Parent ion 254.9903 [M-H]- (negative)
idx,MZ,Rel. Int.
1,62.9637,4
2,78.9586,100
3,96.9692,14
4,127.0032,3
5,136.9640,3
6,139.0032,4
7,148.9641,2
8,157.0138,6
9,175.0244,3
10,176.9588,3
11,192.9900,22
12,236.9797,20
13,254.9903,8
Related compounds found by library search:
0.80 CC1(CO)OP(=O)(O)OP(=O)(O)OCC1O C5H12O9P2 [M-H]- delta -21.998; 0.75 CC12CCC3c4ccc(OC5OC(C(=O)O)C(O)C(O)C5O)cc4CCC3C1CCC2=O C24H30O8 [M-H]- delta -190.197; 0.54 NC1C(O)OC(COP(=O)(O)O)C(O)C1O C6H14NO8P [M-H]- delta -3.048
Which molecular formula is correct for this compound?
C6H9O9P
Assigned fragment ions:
236.9797 C6H6O8P-; 192.9900 C5H6O6P-; 157.0138 C6H5O5-; 96.9692 H2O4P-; 78.9586 O3P-
Losses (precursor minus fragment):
H2O (water) to 236.9797, H3O4P (phosphoric acid) to 157.0138
Telltale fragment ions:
96.9692 = dihydrogen phosphate, 78.9586 = metaphosphate
What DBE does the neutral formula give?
3
Structural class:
Furanones
Tentative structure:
O=C1OC(C(O)CO)C(O)=C1OP(=O)(O)O
What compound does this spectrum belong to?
L-Ascorbic acid 2-phosphate
Which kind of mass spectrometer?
Orbitrap ID-X
Which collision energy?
NCE 30
